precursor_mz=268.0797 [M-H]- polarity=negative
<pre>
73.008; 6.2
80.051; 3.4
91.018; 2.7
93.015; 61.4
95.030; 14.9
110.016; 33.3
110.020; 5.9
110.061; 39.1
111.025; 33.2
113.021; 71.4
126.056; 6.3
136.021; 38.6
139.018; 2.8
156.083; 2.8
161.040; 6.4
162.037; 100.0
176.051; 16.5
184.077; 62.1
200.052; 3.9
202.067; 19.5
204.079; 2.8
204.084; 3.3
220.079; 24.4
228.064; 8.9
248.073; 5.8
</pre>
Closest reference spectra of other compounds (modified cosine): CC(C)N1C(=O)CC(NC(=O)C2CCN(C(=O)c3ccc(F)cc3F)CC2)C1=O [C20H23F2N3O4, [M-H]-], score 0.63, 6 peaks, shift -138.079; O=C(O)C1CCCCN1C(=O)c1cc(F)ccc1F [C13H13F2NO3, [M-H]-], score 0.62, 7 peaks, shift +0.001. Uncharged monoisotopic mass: 269.0863. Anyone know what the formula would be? C13H13F2NO3. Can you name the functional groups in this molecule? carboxylic acid; amide; benzene ring; pyrrolidine; aryl fluoride. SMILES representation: CC1(C(=O)O)CCCN1C(=O)c1ccc(F)cc1F. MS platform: Bruker timsTOF Pro 2. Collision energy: 40 eV. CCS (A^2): 155.7.
